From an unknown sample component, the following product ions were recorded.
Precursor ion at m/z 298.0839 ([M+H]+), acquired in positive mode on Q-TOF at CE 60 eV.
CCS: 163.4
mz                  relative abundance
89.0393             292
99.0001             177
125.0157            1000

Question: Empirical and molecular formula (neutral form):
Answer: C14H16ClNO4
Question: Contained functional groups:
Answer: carboxylic acid; amide; benzene ring; pyrrolidine; aryl chloride
Question: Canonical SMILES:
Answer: O=C(O)C1CCCN1C(=O)COCc1ccccc1Cl
Question: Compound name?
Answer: (2R)-1-{2-[(2-chlorophenyl)methoxy]acetyl}pyrrolidine-2-carboxylic acid
